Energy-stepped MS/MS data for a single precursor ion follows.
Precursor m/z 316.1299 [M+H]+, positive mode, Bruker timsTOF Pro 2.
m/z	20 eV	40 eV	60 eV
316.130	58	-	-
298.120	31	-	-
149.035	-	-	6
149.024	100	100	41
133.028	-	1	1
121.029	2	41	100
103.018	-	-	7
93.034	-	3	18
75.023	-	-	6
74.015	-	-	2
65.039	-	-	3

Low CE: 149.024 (C8H5O3+) most intense. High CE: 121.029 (C7H5O2+) most intense.
Interpreted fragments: 298.120 C16H16N3O3+, 149.024 C8H5O3+, 121.029 C7H5O2+, 93.034 C6H5O+
Suggest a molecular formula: C16H17N3O4
Connectivity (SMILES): Cc1noc(C2CCN(C(=O)c3cccc(C(=O)O)c3)CC2)n1
Annotated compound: 3-[4-(3-methyl-1,2,4-oxadiazol-5-yl)piperidine-1-carbonyl]benzoic acid
